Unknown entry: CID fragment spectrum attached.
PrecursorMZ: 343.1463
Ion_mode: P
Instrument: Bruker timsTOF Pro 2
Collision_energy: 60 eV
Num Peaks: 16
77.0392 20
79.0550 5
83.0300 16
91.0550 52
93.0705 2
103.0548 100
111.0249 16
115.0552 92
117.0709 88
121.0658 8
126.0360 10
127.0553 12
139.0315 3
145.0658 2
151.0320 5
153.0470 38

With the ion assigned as [M+H]+, the free molecule has mass 343.1463 - 1.0073 = 342.1390.
Mass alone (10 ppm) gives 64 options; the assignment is C19H19FN2O3, error +3.1 ppm, RDBE 11.
With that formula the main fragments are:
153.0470 C7H6FN2O+, loss of C12H14O2
151.0320 C7H4FN2O+, loss of C12H16O2
127.0553 C7H8FO+, loss of C12H12N2O2
111.0249 C6H4FO+, loss of C13H16N2O2
83.0300 C5H4F+, loss of C14H16N2O3
Fragment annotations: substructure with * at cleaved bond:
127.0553 *COc1ccc(*)cc1F
111.0249 *Oc1ccc(*)cc1F
With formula C19H19FN2O3, the structure that explains the spectrum is CCOc1ccc(-c2noc(CC(O)Cc3ccccc3)n2)cc1F.
